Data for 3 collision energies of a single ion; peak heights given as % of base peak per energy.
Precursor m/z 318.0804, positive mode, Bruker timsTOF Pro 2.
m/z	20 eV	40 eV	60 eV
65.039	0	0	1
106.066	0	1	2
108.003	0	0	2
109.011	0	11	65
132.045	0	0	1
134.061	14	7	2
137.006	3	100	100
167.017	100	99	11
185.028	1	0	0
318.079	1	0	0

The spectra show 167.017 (C8H7O2S+) as the strongest signal at low energy, with 137.006 (C7H5OS+) taking its place at high energy.
Which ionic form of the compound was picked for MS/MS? [M+H]+. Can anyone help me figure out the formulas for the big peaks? 167.017 C8H7O2S+, 137.006 C7H5OS+, 134.061 C8H8NO+, 109.011 C6H5S+. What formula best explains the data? C16H15NO4S. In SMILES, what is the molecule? c12sc(C(=O)Nc3ccccc3CC(=O)O)cc1COCC2. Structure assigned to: 2-(2-{4H,6H,7H-thieno[3,2-c]pyran-2-amido}phenyl)acetic acid.
